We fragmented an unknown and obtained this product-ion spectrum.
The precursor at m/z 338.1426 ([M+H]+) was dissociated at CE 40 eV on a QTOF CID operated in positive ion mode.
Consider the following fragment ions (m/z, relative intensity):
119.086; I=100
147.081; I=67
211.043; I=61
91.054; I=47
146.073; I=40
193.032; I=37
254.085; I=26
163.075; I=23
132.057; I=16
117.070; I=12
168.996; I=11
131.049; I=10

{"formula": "C17H23NO4S", "smiles": "CC1(C)Cc2cccc(S(=O)(=O)N3CCOCC34CCC4)c2O1", "name": "5-[(2,2-dimethyl-2,3-dihydro-1-benzofuran-7-yl)sulfonyl]-8-oxa-5-azaspiro[3.5]nonane"}
